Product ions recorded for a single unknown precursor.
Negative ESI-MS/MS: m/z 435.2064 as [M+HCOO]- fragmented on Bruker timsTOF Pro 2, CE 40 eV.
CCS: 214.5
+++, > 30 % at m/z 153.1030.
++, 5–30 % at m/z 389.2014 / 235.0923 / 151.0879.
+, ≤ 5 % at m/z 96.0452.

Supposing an [M+HCOO]- ion, M works out to 435.2064 - 44.9982 = 390.2082 Da.
71 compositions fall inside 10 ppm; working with C20H30N4O2S (-1.9 ppm; RDBE 8).
Main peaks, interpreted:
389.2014 C20H29N4O2S-, loss of formic acid from the adduct (CH2O2)
235.0923 C12H15N2OS-, loss of C9H16N2O3
153.1030 C8H13N2O-, loss of C13H18N2O3S
151.0879 C8H11N2O-, loss of C13H20N2O3S
Substructures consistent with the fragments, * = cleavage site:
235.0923 *C(=O)NCC1CCN(Cc2cccs2)CC1
153.1030 *N1CCCC2C(=O)N(C)CC21
151.0879 *N1CCCC2C(=O)N(C)CC21
Pretty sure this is CN1CC2C(CCCN2C(=O)NCC2CCN(Cc3cccs3)CC2)C1=O - formula checks out as C20H30N4O2S.
